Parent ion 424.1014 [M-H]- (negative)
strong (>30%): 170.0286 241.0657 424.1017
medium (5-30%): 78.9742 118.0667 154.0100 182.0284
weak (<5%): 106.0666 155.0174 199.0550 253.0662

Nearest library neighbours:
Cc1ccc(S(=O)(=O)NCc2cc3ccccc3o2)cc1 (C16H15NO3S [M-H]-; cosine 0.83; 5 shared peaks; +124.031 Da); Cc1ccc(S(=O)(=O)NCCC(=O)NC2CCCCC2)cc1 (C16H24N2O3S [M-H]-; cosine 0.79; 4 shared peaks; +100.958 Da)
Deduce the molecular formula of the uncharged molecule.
C18H23N3O5S2
Formula, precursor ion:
C18H22N3O5S2-
Identify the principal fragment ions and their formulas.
182.0284 C8H8NO2S-, 170.0286 C7H8NO2S-, 78.9742 HNO2S-
Functional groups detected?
amide, sulfonamide, benzene ring
Which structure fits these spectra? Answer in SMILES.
c1cc(C)ccc1S(=O)(=O)NCCC(=O)NCCc1ccc(S(N)(=O)=O)cc1
Instrument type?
Bruker timsTOF Pro 2
CE:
stepped 20/40/60 eV
CCS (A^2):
193.7
